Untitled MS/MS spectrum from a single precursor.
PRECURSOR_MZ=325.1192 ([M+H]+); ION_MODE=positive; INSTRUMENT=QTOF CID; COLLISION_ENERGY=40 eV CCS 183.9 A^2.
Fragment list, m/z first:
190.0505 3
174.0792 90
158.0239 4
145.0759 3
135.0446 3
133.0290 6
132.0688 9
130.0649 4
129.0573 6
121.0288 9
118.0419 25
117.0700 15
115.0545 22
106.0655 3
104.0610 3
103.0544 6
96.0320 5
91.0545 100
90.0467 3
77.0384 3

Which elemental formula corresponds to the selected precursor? C18H17N2O4+
Give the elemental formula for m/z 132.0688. C8H8N2+
What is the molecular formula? C18H16N2O4
Calculate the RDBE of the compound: 12
SMILES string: COC(=O)c1ccc(OCc2nnc(Cc3ccccc3)o2)cc1
